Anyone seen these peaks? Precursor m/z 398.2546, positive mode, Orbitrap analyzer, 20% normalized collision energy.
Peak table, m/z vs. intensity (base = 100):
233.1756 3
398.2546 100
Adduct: [M+H]+
Candidate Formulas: C22H31N5O2 (-1.1 ppm), C19H37F2NO3S (+2.8 ppm), C16H36ClN5O4 (+4.4 ppm); 18 CHNOPSFCl formulas within 5 ppm
Formula: C22H31N5O2
Groups: amide; methoxy; secondary amine; tertiary amine; benzene ring; piperidine; imidazole
Smiles: COc1ccccc1CNC(=O)CN1CCC(c2nc(C)n3c2CNCC3)CC1
